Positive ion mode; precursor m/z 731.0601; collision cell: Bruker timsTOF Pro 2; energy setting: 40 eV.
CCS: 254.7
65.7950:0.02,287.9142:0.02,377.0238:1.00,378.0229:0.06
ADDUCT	[2M+Na]+
NEUTRAL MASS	354.0344
FORMULA	C14H14N2O5S2
